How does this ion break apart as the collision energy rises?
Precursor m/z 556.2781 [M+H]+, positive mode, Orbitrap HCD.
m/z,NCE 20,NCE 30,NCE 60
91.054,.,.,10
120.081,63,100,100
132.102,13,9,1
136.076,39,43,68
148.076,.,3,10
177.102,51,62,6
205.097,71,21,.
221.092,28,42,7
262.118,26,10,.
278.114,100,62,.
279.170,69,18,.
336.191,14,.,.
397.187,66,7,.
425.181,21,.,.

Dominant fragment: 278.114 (C13H16N3O4+) at low energy, 120.081 (C8H10N+) at high energy.
Peak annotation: 425.181 C22H25N4O5+; 397.187 C21H25N4O4+; 336.191 C17H26N3O4+; 279.170 C15H23N2O3+; 278.114 C13H16N3O4+; 262.118 C13H16N3O3+; 221.092 C11H13N2O3+; 205.097 C11H13N2O2+. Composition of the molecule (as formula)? C28H37N5O7. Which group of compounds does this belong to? Organic acids and derivatives > Carboxylic acids and derivatives > Amino acids, peptides, and analogues. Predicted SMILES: c1cccc(CC(NC(=O)CNC(=O)CNC(=O)C(N)Cc2ccc(O)cc2)C(=O)NC(CC(C)C)C(=O)O)c1. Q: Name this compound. Leu-enkephalin.
